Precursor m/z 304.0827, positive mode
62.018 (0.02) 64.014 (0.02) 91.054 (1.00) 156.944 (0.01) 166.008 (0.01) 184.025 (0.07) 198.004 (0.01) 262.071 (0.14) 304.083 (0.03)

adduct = [M+H]+
formula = C16H17NOS2
diagnostic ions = 91.054 = benzyl/tropylium
smiles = CSc1cc(C)n(Cc2ccccc2)c(=S)c1C(C)=O
instrument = Orbitrap ID-X
collision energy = NCE 30
